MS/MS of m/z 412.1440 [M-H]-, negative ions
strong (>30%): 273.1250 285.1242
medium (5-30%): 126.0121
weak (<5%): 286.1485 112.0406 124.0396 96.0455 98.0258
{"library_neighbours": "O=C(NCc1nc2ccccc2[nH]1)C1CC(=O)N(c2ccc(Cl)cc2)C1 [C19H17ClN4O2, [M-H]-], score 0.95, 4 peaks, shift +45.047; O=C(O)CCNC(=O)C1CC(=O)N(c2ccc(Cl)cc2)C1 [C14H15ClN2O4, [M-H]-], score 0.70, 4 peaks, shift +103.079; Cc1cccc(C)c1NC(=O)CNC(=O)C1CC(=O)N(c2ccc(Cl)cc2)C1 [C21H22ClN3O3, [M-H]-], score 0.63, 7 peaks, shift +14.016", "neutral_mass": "413.1506", "formula": "C22H24ClN3O3", "groups": "amide; lactam; benzene ring; aryl chloride", "smiles": "Cc1cc(C)c(NC(=O)CNC(=O)C2CC(=O)N(c3ccccc3Cl)C2)c(C)c1", "instrument": "Bruker timsTOF Pro 2", "collision_energy": "20 eV", "ccs": "202.4"}
